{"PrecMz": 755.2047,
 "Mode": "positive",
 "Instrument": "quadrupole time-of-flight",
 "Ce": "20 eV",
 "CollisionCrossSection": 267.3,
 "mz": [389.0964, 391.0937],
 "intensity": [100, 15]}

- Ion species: [2M+Na]+
- Best-fit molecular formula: C17H22N2O3S2
- Exercise: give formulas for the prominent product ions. 389.0964 C17H22N2NaO3S2+
